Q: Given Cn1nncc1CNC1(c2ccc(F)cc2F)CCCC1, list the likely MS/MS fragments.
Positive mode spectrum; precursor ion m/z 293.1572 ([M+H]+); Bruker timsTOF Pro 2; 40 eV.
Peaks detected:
181.083:30[C11H11F2+] 127.036:100[C7H5F2+] 113.083:13[C4H9N4+] 84.057:54[C3H6N3+]
Collision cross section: 163.6
